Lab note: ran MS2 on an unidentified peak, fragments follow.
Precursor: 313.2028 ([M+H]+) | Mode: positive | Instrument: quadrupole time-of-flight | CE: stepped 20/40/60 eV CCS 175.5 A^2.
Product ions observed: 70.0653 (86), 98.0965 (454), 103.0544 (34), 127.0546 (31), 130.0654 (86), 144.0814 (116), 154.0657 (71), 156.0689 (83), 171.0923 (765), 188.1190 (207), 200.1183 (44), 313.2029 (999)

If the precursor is [M+H]+, then M = 313.2028 - 1.0073 = 312.1955 Da.
Tolerance 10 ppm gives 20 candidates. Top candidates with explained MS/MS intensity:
C18H24N4O +1.6 ppm, 100%
C8H22F2N10O +2.9 ppm, 94%
C10H28N6O3S +3.7 ppm, 76%
C8H25FN10S -4.2 ppm, 48%
C11H21FN10 +6.6 ppm, 56%
Going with C18H24N4O here - most fragments fit it, +1.6 ppm off, RDBE 9.
Interpretation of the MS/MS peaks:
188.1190 C11H14N3+, loss of C7H11NO
171.0923 C11H11N2+, loss of C7H14N2O
144.0814 C10H10N+, loss of C8H15N3O
130.0654 C9H8N+, loss of C9H17N3O
98.0965 C6H12N+, loss of C12H13N3O
Annotated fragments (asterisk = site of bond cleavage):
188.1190 *NCc1ccccc1-n1ccc(C)n1
171.0923 *Cc1ccccc1-n1ccc(C)n1
98.0965 *C1(C)CCCNC1
The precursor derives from 3-methyl-N-{[2-(3-methyl-1H-pyrazol-1-yl)phenyl]methyl}piperidine-3-carboxamide (C18H24N4O), SMILES Cc1ccn(-c2ccccc2CNC(=O)C2(C)CCCNC2)n1.
